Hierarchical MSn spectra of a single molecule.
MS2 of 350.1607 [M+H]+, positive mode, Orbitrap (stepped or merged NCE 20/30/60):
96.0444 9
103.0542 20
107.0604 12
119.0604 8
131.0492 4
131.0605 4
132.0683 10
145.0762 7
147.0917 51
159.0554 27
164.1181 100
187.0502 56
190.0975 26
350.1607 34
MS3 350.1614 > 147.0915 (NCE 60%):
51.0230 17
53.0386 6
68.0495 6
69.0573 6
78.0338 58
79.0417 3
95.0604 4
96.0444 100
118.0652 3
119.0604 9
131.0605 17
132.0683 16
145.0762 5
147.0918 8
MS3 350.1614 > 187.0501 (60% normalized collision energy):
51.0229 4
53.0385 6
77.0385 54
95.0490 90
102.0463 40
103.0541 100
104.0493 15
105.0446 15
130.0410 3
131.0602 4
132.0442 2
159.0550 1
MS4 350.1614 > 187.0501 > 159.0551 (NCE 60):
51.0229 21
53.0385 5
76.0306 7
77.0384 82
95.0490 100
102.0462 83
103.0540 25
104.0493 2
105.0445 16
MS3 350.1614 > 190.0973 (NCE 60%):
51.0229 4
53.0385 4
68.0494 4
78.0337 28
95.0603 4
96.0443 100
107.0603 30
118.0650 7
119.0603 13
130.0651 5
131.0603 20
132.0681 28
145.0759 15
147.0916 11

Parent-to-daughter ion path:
C19H20N5O2+ -(C10H9N3O2)-> C9H11N2+
C19H20N5O2+ -(C9H13N3)-> C10H7N2O2+ -(CO)-> C9H7N2O+
C19H20N5O2+ -(C9H8N2O)-> C10H12N3O+
{"formula": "C19H19N5O2", "smiles": "O=C(Cc1n[nH]c(=O)c2ccccc12)NC1CCN(c2ccccn2)C1"}
